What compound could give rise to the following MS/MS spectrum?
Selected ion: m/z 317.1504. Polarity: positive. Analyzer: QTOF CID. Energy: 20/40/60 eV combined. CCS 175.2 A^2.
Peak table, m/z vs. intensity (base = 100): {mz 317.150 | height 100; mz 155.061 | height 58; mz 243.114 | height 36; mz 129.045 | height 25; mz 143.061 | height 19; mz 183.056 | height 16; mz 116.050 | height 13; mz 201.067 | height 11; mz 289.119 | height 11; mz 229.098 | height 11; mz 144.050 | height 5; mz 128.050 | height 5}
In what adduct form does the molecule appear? [M+H]+. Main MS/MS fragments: 243.114 C14H15N2O2+, 155.061 C10H7N2+, 143.061 C9H7N2+. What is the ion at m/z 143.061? C9H7N2+. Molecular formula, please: C17H20N2O4. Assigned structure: c1c(C(=O)OCC)nc2ccccc2c1NC(=O)COC(C)C.
